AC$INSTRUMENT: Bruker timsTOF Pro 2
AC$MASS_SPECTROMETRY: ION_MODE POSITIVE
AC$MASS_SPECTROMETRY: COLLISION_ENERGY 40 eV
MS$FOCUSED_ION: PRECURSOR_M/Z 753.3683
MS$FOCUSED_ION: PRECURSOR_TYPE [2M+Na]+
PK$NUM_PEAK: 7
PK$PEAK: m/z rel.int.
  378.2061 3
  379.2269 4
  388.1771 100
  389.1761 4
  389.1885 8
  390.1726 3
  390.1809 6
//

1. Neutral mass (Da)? 365.1885
2. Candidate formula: C17H27N5O2S
